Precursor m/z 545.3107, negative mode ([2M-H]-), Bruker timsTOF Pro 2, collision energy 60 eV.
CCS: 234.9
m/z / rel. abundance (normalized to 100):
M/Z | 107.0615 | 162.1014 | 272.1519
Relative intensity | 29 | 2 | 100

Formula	C14H19N5O
Smiles	CC(C)Cn1nccc1NC(=O)c1cc(C2CC2)[nH]n1
